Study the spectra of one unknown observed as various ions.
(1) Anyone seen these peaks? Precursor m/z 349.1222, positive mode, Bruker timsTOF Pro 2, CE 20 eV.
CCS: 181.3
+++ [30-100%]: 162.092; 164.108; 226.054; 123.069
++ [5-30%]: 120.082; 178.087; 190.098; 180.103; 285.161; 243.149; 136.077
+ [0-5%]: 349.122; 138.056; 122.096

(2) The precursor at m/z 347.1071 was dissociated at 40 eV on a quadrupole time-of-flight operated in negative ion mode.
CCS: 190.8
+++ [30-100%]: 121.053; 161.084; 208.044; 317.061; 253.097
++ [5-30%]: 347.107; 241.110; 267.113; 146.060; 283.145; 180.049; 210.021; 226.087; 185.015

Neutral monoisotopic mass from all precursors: 348.1149 from 349.1222 as [M+H]+; 348.1144 from 347.1071 as [M-H]-.
Question: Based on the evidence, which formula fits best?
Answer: C17H20N2O4S
Question: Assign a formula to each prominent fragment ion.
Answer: from the [M+H]+ precursor, 226.054 C10H12NO3S+; 164.108 C10H14NO+; 162.092 C10H12NO+; 123.069 C7H9NO+; 120.082 C8H10N+
Question: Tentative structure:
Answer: COc1cccc(NS(=O)(=O)c2c(C)cc(NC(C)=O)cc2C)c1
